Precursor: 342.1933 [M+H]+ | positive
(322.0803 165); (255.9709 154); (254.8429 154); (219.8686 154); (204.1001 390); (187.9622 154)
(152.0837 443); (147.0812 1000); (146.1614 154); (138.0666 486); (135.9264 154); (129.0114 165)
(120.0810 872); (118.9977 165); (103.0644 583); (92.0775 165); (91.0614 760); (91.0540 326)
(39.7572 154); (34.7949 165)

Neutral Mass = 341.1852
Formula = C18H23N5O2
Precursor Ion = C18H24N5O2+
Diagnostic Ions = 120.0810 = phenylalanine immonium, 91.0540 = benzyl/tropylium
Name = N-cyclopropyl-2-{[(1,3-dimethyl-1H-pyrazol-5-yl)carbamoyl]amino}-3-phenylpropanamide
Smiles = Cc1cc(NC(=O)NC(Cc2ccccc2)C(=O)NC2CC2)n(C)n1
Instrument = Bruker timsTOF Pro 2
Collision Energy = 40 eV
Ccs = 261.7
